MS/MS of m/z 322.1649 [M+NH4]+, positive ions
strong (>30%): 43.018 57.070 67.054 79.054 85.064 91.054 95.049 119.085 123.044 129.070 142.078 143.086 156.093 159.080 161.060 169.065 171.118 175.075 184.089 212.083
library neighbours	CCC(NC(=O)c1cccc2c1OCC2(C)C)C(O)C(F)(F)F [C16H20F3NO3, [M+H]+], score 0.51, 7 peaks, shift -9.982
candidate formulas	C17H20O5 (0.0 ppm), C9H22ClFN4O4 (-0.9 ppm), C12H21ClN4O3 (+2.8 ppm), C10H23ClF2N4S (+3.5 ppm); 19 CHNOPSFCl formulas within 5 ppm
formula	C17H20O5
fragments	212.083 C14H12O2+, 175.075 C11H11O2+, 159.080 C11H11O+, 123.044 C7H7O2+, 85.064 C5H9O+, 67.054 C5H7+, 57.070 C4H9+, 43.018 C2H3O+
rdbe	8
class	Organoheterocyclic compounds > Naphthofurans
groups	ester, ketone, furan, epoxide
smiles	CC(=O)OC1c2c(C)coc2C(=O)C23OC2CCC(C)C13C
name	1,10-Epoxydecompositin
instrument	Orbitrap ID-X
collision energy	NCE 60%
